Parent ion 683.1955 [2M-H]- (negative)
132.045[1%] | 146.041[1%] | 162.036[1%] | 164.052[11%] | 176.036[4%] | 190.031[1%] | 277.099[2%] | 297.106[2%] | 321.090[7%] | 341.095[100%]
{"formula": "C18H15FN2O4", "precursor_ion": "C36H29F2N4O8-", "fragments": "176.036 C9H6NO3-, 164.052 C9H7FNO-", "groups": "carboxylic acid; amide; lactam; benzene ring; aryl fluoride", "smiles": "O=C1CC(C(=O)NCc2cccc(C(=O)O)c2)c2ccc(F)cc2N1", "name": "3-{[(7-fluoro-2-oxo-1,2,3,4-tetrahydroquinolin-4-yl)formamido]methyl}benzoic acid", "instrument": "Bruker timsTOF Pro 2", "collision_energy": "stepped 20/40/60 eV", "ccs": "246.0"}
